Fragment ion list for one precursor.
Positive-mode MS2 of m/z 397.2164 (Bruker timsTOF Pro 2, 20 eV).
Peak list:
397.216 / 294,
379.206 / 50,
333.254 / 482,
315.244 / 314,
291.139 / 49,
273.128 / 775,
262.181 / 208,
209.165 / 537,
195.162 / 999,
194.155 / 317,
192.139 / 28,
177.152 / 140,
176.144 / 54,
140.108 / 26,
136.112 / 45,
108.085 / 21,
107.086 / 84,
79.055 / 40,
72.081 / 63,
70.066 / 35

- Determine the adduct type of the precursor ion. [M+H]+
- Which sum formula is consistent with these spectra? C20H32N2O4S
- Does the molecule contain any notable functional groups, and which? sulfonamide, morpholine
- Structure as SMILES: CC1(C)CN(S(=O)(=O)Cc2cc(C(C)(C)C)on2)CC2(CC3CCC2C3)O1
